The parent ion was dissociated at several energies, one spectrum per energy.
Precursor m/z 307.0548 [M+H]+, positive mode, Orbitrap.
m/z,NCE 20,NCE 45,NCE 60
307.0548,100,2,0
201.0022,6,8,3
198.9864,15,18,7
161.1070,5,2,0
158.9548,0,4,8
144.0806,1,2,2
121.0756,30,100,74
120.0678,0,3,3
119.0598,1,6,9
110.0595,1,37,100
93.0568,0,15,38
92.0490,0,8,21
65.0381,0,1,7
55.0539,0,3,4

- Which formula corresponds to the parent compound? C13H15BrN4
- Inferred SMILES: Brc1cnn(CC2CN(Cc3ccccn3)C2)c1
